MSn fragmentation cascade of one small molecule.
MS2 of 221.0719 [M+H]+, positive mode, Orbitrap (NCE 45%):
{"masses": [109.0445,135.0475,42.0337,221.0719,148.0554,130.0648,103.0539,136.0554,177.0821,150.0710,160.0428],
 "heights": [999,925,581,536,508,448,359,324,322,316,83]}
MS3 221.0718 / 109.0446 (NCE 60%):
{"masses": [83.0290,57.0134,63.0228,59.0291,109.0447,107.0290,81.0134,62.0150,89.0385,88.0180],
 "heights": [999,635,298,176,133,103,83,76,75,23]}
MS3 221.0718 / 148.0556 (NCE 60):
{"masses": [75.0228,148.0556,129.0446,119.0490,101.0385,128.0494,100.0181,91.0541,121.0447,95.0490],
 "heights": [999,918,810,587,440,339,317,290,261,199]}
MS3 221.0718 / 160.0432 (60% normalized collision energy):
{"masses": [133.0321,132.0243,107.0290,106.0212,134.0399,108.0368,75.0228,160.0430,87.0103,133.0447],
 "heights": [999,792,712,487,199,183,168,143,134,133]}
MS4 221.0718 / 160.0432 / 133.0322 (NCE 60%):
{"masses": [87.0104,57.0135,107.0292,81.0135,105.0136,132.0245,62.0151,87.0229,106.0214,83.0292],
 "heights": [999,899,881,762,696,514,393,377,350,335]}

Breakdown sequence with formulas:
C11H10FN2O2+, minus C2H5O2 gives C9H5FN2+, minus CHN gives C8H4FN+
- Molecular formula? C11H9FN2O2
- Translate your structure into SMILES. Cn1cc(-c2ccc(F)c(C(=O)O)c2)cn1
